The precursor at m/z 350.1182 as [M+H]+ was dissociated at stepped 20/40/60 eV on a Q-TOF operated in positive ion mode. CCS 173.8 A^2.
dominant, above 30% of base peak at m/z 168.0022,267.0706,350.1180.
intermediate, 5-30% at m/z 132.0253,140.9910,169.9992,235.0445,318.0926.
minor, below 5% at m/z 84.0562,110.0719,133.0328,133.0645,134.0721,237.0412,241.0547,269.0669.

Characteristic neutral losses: CH4O (methanol) to 318.0926. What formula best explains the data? C16H17ClFN5O. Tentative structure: COC1CC(c2nc(C)n[nH]2)N(Cc2ccc(F)c(C#N)c2Cl)C1.
